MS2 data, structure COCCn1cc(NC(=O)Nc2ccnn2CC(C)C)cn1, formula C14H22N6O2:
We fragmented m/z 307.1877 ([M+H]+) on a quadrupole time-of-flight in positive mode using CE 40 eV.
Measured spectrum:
[82.040/3%(C3H4N3+) 83.061/11%(C4H7N2+) 84.056/69%(C3H6N3+) 93.045/2%(C5H5N2+) 109.040/4%(C5H5N2O+) 110.035/100%(C4H4N3O+) 110.072/8%(C5H8N3+) 136.051/29%(C6H6N3O+) 140.119/8%(C7H14N3+) 142.098/34%(C6H12N3O+) 166.098/14%(C8H12N3O+) 168.078/37%(C7H10N3O2+)]
